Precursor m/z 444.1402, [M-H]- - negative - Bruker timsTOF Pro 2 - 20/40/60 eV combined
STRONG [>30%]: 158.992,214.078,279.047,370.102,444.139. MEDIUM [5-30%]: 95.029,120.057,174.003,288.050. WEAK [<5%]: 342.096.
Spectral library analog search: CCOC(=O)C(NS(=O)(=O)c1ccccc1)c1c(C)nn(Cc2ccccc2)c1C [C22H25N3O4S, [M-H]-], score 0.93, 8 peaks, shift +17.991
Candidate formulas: C22H24FN3O4S (+0.7 ppm), C10H27F3N7O5PS (-2.1 ppm), C11H21F6N7O5 (-7.5 ppm), C21H25ClN5O2P (+9.1 ppm); 222 CHNOPSFCl formulas within 10 ppm
Formula: C22H24FN3O4S
Assign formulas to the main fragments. 174.003 C6H5FNO2S-, 158.992 C6H4FO2S-
What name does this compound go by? ethyl 2-(1-benzyl-3,5-dimethyl-1H-pyrazol-4-yl)-2-(4-fluorobenzenesulfonamido)acetate
Proposed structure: CCOC(=O)C(NS(=O)(=O)c1ccc(F)cc1)c1c(C)nn(Cc2ccccc2)c1C
